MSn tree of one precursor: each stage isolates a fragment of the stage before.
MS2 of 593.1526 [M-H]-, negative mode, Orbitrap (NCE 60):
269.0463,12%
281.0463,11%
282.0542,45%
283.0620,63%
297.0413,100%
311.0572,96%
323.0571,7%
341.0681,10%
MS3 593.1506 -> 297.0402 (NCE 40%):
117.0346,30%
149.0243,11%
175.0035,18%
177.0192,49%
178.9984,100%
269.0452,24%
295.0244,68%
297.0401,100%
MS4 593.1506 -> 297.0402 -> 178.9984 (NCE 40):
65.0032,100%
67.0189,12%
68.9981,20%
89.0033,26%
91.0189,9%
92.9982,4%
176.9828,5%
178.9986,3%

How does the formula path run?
C27H29O15- -(C11H20O9)-> C16H9O6-
Q: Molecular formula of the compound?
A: C27H30O15
Q: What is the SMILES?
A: O=c1cc(-c2ccc(O)cc2)oc2cc(OC3OC(CO)C(O)C(O)C3O)c(C3OC(CO)C(O)C(O)C3O)c(O)c12
Q: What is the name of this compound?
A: Saponarin
Q: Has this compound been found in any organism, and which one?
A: Plagiomnium cuspidatum, Hordeum vulgare and others
